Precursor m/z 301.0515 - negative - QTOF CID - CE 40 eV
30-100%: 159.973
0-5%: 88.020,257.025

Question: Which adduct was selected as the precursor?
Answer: [M-H]-
Question: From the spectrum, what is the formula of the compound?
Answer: C13H16Cl2N2O2
Question: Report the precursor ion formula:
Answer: C13H15Cl2N2O2-
Question: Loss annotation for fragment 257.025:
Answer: C2H4O
Question: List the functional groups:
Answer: amide; alcohol; tertiary amine; benzene ring; pyrrolidine; aryl chloride
Question: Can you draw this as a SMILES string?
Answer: O=C(Nc1cc(Cl)cc(Cl)c1)C1CCCN1CCO
Question: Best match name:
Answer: N-(3,5-dichlorophenyl)-1-(2-hydroxyethyl)pyrrolidine-2-carboxamide
